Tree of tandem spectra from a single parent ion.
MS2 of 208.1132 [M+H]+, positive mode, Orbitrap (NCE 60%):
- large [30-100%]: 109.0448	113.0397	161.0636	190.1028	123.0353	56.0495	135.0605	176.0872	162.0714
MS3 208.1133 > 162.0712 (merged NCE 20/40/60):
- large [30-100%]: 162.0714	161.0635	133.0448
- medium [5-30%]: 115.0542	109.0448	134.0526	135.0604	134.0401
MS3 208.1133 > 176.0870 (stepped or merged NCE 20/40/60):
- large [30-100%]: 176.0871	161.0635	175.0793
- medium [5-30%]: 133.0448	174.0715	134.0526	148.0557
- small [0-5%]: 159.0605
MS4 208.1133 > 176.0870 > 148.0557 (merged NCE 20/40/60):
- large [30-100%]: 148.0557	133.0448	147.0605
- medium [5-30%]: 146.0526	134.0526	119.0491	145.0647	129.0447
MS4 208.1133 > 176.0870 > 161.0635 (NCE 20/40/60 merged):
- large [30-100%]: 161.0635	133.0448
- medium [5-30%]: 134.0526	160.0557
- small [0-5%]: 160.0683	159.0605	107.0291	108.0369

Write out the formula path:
C12H15FNO+ -(C2H6O)-> C10H9FN+
C12H15FNO+ -(CH4O)-> C11H11FN+ -(C2H4)-> C9H7FN+
C12H15FNO+ -(CH4O)-> C11H11FN+ -(CH3)-> C10H8FN+
Formula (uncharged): C12H14FNO. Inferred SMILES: CCC(=NO)C(C)=Cc1ccc(F)cc1.
